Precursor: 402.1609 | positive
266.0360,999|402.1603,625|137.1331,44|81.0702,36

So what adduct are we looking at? [M+H]+. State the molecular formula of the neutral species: C19H23N5O3S. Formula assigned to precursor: C19H24N5O3S+. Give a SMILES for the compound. c12cc(C(=O)NC3CCCCC34CCCC4)ccc1-n1ncnc1NS2(=O)=O. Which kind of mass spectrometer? Bruker timsTOF Pro 2. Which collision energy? 20 eV. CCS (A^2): 200.0.
